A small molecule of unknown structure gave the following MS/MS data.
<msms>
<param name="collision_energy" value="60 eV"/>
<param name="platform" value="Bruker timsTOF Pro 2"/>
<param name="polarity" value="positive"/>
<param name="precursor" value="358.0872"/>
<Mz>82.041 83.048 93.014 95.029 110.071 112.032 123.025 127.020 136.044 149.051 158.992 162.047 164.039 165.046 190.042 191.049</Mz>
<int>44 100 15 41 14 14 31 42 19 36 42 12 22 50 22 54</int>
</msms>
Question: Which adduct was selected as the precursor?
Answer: [M+H]+
Question: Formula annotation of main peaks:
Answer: 158.992 C6H4FO2S+; 123.025 C7H4FO+; 95.029 C6H4F+
Question: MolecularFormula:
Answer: C14H16FN3O5S
Question: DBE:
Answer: 8
Question: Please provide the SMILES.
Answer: CC(C)n1ccc(NS(=O)(=O)c2ccc(OCC(=O)O)c(F)c2)n1
